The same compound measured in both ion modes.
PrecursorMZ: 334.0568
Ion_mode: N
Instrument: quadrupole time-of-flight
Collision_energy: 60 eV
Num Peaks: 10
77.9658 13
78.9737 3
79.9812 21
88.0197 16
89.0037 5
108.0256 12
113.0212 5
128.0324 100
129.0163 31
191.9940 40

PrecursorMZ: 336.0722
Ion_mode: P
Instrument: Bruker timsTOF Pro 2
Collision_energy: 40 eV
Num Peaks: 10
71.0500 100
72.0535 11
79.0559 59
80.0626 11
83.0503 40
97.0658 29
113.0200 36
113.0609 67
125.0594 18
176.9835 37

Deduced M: 335.0641 from 334.0568 as [M-H]-, 335.0649 from 336.0722 as [M+H]+.
FORMULA: C13H15F2NO5S
FRAGMENTS: from the [M-H]- precursor, 113.0212 C6H3F2-, 79.9812 H2NO2S-, 78.9737 HNO2S-, 77.9658 NO2S-
SMILES: O=C(O)CC1(NS(=O)(=O)c2ccc(F)c(F)c2)CCOCC1
